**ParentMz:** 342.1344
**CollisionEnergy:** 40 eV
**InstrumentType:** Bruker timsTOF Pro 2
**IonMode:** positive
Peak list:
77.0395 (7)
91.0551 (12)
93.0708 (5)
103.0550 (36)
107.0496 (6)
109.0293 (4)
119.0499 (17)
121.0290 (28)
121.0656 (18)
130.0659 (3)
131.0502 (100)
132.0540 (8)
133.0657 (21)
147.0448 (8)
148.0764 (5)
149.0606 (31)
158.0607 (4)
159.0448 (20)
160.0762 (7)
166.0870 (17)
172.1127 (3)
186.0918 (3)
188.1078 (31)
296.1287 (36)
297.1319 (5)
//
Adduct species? [M+H]+. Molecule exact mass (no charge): 341.1263. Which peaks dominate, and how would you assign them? 296.1287 C18H18NO3+; 188.1078 C12H14NO+; 159.0448 C10H7O2+; 149.0606 C9H9O2+; 133.0657 C9H9O+; 131.0502 C9H7O+; 121.0290 C7H5O2+; 103.0550 C8H7+. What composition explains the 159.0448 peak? C10H7O2+. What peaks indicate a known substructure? 91.0551 = benzyl/tropylium. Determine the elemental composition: C19H19NO5. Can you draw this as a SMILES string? O=C(CCc1ccccc1C(=O)O)NCC1COc2ccccc2O1.
